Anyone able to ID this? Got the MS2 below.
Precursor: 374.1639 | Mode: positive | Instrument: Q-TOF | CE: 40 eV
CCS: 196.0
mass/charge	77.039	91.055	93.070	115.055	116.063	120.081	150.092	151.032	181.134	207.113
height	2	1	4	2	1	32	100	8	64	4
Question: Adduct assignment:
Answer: [M+H]+
Question: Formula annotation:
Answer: C20H24ClN3O2
Question: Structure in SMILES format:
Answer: COc1c(C)cnc(CN(C)C(=O)NC2CCc3c(Cl)cccc32)c1C
